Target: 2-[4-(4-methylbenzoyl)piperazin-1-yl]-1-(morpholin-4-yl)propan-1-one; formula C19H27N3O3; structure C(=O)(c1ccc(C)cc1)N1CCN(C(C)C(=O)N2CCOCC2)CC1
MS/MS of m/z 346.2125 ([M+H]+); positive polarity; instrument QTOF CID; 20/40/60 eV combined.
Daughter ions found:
mz:91.0546 int:0.321
mz:119.0496 int:1.000
mz:162.0920 int:0.031
mz:188.1077 int:0.040
mz:231.1500 int:0.728
mz:346.2137 int:0.325
